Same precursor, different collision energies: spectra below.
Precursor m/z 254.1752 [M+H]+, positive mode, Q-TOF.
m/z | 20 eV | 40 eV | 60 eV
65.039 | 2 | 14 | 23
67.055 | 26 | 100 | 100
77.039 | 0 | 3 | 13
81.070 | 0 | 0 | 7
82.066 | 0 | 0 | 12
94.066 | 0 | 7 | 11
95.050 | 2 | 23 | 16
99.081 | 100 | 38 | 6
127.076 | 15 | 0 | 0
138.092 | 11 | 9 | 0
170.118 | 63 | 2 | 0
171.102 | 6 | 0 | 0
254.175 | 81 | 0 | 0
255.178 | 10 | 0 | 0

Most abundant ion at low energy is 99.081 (C6H11O+); at high energy it is 67.055 (C5H7+).
Which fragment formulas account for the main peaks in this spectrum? 170.118 C9H16NO2+; 138.092 C8H12NO+; 127.076 C7H11O2+; 99.081 C6H11O+; 95.050 C6H7O+; 94.066 C6H8N+; 82.066 C5H8N+; 77.039 C6H5+. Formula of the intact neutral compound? C14H23NO3. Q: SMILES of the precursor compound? COCC1(C(=O)N2CCOCC3(CC3)C2)CCC1.
